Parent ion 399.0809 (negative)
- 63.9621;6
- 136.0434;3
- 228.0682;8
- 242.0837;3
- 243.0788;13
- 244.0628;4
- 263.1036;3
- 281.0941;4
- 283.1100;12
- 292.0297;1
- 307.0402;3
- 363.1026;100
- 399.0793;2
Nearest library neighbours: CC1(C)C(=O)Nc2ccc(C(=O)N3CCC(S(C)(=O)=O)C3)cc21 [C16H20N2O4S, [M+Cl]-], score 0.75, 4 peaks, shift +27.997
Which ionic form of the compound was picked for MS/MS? [M+Cl]-
Neutral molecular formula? C15H17FN6O2S
What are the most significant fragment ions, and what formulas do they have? 228.0682 C11H7FN5-, 136.0434 C4H10NO2S-, 63.9621 O2S-
So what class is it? Bipyridines and oligopyridines
SMILES: CC(C)(C)NS(=O)(=O)c1cncc(-c2cc(F)c3nc(N)nn3c2)c1
Which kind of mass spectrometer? Orbitrap ID-X
Collision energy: stepped or merged NCE 15/20/60
